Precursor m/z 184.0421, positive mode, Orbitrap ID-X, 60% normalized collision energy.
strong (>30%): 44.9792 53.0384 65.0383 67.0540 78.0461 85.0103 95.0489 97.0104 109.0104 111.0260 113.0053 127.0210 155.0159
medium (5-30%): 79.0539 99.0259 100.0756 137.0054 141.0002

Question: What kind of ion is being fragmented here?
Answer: [M+H]+
Question: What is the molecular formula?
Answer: C8H9NO2S
Question: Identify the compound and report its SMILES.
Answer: c12sc(C(=O)O)cc1CNCC2
